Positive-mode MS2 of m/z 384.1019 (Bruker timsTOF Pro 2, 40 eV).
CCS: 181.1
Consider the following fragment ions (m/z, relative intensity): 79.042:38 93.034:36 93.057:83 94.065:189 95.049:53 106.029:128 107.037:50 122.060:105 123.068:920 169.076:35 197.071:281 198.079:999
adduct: [M+H]+
formula: C19H17N3O4S
smiles: COc1cccc(NS(=O)(=O)c2ccc(NC(=O)c3ccncc3)cc2)c1
name: N-{4-[(3-methoxyphenyl)sulfamoyl]phenyl}pyridine-4-carboxamide
